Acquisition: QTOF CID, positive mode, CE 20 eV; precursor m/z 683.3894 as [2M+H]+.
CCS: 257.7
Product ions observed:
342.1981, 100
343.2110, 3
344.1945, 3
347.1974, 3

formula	C20H24FN3O
